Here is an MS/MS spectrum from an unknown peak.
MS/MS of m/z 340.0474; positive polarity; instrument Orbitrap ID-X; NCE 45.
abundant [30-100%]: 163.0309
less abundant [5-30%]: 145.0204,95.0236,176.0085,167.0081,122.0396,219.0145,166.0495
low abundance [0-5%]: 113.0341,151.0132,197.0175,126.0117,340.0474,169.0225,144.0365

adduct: [M+H]+
formula: C13H8F3N5OS
rdbe: 11
groups: amide, benzene ring, pyrazole, aryl fluoride
smiles: c1cc(-c2nsc(NC(=O)c3ccn(C(F)F)n3)n2)ccc1F
